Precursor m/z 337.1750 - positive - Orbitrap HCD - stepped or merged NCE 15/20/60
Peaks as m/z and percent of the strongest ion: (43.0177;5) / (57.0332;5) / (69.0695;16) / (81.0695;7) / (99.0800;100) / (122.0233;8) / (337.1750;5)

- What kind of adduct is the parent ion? [M+H]+
- How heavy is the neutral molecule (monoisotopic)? 336.1685
- Parent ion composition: C17H25N2O5+
- Annotated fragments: 122.0233 C6H4NO2+; 99.0800 C6H11O+; 81.0695 C6H9+; 69.0695 C5H9+; 57.0332 C3H5O+; 43.0177 C2H3O+
- Label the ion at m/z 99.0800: C6H11O+
- To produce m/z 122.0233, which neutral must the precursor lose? C11H21NO3
- What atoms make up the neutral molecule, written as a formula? C17H24N2O5
- How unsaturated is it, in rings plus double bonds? 7
- Which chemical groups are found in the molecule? ester, amide, methoxy, pyridine
- Annotation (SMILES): COC(=O)CCCNC(=O)c1ccc(OCC2CCOCC2)nc1
